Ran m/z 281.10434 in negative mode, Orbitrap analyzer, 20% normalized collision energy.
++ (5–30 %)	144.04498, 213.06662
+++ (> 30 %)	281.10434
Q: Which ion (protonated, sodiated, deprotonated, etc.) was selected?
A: [M-H]-
Q: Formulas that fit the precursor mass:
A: C15H14N4O2 (-0.2 ppm), C11H19FO7 (+0.5 ppm), C15H22OS2 (+1.5 ppm); 14 CHNOPSFCl formulas within 5 ppm
Q: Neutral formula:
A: C15H14N4O2
Q: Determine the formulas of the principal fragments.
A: 213.06662 C12H9N2O2-, 144.04498 C9H6NO-
Q: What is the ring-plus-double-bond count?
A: 11
Q: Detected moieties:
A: amide, benzene ring, pyridine, imidazole
Q: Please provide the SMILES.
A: O=C(NCCn1ccnc1)c1c[nH]c(=O)c2ccccc12
Q: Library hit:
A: EiM08-40244
